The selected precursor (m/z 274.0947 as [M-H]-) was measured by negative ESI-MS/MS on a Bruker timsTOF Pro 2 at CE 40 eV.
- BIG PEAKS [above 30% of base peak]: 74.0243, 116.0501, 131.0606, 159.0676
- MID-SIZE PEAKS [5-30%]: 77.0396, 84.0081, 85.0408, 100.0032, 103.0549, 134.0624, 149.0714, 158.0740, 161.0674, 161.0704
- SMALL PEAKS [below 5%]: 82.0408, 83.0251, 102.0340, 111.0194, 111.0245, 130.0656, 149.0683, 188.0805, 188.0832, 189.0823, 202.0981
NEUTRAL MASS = 275.1018
PRECURSOR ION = C12H12N5O3-
DIAGNOSTIC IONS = 74.0243 = glycinate
FORMULA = C12H13N5O3
SMILES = Cc1ccccc1-c1nnn(CC(=O)NCC(=O)O)n1
